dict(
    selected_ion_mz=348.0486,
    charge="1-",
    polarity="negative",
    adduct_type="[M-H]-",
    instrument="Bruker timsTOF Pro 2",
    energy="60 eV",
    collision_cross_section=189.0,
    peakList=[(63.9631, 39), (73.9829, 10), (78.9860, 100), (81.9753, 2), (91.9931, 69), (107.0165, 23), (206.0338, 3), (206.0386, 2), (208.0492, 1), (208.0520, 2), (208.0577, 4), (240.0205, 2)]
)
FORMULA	C15H15N3O3S2
SMILES	CC(C(=O)Nc1ccc(-c2cn3ccsc3n2)cc1)S(C)(=O)=O
